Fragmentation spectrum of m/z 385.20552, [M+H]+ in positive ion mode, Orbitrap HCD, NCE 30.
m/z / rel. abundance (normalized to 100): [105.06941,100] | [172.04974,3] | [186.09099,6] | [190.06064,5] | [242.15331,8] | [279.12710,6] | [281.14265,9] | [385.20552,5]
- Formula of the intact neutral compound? C21H28N4OS
- Which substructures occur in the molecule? tertiary amine, benzene ring, pyrimidine
- Enter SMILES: Cc1ccc(CN(Cc2cc(=O)n3nc(C(C)C)sc3n2)CC(C)C)cc1
